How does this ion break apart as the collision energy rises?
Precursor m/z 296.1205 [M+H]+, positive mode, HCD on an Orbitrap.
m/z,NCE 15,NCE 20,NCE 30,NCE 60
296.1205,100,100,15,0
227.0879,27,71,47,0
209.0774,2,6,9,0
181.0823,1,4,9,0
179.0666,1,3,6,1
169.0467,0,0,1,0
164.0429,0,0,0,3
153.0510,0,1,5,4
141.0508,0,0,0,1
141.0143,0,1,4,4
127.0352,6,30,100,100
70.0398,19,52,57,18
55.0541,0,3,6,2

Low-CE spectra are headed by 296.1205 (C14H16F2N3O2+); high-CE spectra are headed by 127.0352 (C7H5F2+).
{"fragments": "227.0879 C12H13F2O2+, 127.0352 C7H5F2+, 70.0398 C2H4N3+", "formula": "C14H15F2N3O2", "smiles": "OCC1COC(Cn2cncn2)(c2ccc(F)cc2F)C1"}
